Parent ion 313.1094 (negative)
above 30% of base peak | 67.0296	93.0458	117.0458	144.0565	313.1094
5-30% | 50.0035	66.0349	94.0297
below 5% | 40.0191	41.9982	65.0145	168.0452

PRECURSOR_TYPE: [M-H]-. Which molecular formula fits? C19H14N4O. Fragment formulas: 144.0565 C8H6N3-; 93.0458 C5H5N2-; 67.0296 C3H3N2-. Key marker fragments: 41.9982 = cyanate. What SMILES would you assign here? O=C(Nc1ccc2ccccc2c1)c1ccc(-n2cccn2)nc1. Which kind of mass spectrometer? Orbitrap ID-X, MSn scans merged into one pseudo-MS2. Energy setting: NCE 20/40/45/60 merged.
